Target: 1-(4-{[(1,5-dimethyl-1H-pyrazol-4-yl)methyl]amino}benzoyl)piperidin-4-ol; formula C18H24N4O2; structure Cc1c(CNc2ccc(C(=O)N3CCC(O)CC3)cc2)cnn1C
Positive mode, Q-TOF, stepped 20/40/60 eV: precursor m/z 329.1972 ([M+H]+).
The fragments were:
m/z	relative abundance
109.077	100
120.045	6
228.114	90
329.198	42
CCS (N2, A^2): 190.2
